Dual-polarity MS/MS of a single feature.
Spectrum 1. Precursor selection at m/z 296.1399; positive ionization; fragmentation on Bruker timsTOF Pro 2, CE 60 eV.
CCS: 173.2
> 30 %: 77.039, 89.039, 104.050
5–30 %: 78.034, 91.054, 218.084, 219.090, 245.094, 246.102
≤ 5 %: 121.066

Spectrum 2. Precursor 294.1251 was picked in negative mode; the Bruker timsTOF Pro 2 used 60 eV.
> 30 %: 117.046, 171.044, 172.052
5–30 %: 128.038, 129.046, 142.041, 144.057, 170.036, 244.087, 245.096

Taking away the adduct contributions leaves 295.1326 from 296.1399 as [M+H]+; 295.1324 from 294.1251 as [M-H]-.
1. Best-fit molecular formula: C17H17N3O2
2. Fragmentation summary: from the [M+H]+ precursor, 246.102 C16H12N3+; 104.050 C7H6N+; 91.054 C7H7+; 89.039 C7H5+; 77.039 C6H5+
3. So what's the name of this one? 3-(methoxymethyl)-N-(4-methyl-1H-indazol-7-yl)benzamide
4. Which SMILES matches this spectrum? c1(NC(=O)c2cccc(COC)c2)ccc(C)c2cn[nH]c12
